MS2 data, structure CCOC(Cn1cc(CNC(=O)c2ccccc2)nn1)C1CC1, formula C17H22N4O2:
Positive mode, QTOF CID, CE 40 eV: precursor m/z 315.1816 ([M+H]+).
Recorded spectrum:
x: 130.0654 | abundance: 2
x: 105.0338 | abundance: 100
x: 99.0810 | abundance: 6
x: 91.0549 | abundance: 3
x: 77.0392 | abundance: 35
x: 71.0496 | abundance: 3
x: 67.0548 | abundance: 3
Collision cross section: 181.2
